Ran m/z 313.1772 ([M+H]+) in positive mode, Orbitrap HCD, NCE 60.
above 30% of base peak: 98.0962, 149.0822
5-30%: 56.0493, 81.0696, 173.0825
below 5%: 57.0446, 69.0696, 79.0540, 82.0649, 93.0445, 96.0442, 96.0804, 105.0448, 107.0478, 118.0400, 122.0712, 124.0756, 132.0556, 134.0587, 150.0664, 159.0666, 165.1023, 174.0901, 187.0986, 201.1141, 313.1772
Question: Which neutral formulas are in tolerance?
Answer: C16H20N6O (+0.2 ppm), C13H29O6P (-0.8 ppm), C13H21FN6O2 (-3.5 ppm), C15H24F4O2 (-4.2 ppm), C15H24N2O5 (+4.5 ppm); 15 CHNOPSFCl formulas within 5 ppm
Question: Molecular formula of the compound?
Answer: C16H20N6O
Question: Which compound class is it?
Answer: N-acylpiperidines
Question: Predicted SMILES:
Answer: CC1CCN(C(=O)CC#N)CC1N(C)c1ncnc2[nH]ccc12
Question: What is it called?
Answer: Tofacitinib
